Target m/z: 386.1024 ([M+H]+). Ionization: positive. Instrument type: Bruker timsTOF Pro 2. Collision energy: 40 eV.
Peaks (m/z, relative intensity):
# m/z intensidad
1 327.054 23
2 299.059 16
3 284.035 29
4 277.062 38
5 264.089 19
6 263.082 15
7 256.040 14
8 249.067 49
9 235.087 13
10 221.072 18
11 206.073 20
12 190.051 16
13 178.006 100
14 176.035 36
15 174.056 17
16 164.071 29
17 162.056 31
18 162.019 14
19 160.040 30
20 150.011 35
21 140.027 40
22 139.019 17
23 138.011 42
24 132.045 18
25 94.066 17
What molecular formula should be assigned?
C18H16ClN5O3
Rings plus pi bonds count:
13
What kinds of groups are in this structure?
amide; methoxy; benzene ring; aryl chloride
Candidate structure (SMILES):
Clc1ccccc1-n1cc(C(=O)Nc2cc(C(=O)NC)ccc2OC)nn1
